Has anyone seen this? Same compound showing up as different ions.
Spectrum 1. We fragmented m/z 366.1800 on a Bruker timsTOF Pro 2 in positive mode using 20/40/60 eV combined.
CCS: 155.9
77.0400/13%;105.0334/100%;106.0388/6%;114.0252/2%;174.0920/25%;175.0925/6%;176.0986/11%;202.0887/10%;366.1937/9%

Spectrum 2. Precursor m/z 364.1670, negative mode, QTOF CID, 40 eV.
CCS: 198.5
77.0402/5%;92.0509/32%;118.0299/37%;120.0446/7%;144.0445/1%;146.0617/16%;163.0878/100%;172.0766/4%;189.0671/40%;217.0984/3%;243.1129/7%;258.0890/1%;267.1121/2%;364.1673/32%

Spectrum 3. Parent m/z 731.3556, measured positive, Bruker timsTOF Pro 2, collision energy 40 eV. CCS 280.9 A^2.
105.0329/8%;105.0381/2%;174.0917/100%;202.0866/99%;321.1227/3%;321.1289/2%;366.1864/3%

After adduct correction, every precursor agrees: 365.1727 from 366.1800 as [M+H]+, 365.1743 from 364.1670 as [M-H]-, 365.1742 from 731.3556 as [2M+H]+.
- Molecular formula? C21H23N3O3
- Main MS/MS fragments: from the [M+H]+ precursor, 174.0920 C11H12NO+, 105.0334 C7H5O+, 77.0400 C6H5+
- SMILES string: CCNC(=O)c1ccc(NC(=O)C2CCCN2C(=O)c2ccccc2)cc1
